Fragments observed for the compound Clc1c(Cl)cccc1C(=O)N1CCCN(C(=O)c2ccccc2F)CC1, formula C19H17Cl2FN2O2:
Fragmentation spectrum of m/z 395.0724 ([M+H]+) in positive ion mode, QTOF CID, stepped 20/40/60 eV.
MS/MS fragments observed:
strong (>30%): 123.025 172.956 395.073
medium (5-30%): 95.029 144.961
weak (<5%): 74.015 75.023 108.984
